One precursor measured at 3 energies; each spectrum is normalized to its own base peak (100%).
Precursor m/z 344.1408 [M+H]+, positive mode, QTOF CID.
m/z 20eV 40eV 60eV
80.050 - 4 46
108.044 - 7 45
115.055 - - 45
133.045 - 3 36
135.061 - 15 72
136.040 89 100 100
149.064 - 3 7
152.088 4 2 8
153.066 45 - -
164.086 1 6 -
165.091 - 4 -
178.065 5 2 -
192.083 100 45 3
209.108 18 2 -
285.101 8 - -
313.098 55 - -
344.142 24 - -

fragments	313.098 C17H14FN2O3+, 209.108 C11H14FN2O+, 192.083 C11H11FNO+, 153.066 C7H9N2O2+, 135.061 C9H8F+, 133.045 C9H6F+, 108.044 C6H6NO+
formula	C18H18FN3O3
smiles	Cc1ccc(C(=O)NC2CC(=O)N(C)C2c2ccc(F)cc2)c(=O)[nH]1
